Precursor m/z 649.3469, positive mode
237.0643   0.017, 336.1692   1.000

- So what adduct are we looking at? [2M+Na]+
- MolecularFormula: C18H23N3O2
- Annotated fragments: 336.1692 C18H23N3NaO2+
- Resolved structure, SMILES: c1ccccc1-c1nc(CCNC(=O)N2CCCCCC2)co1
- Instrument: Bruker timsTOF Pro 2
- Collision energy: 20/40/60 eV combined
- CCS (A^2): 244.0
